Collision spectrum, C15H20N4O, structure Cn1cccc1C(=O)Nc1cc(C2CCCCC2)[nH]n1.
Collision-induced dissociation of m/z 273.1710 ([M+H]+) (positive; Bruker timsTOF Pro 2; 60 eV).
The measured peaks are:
78.0346	6	C5H4N+
80.0501	43	C5H6N+
108.0448	100	C6H6NO+
Collision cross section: 166.8
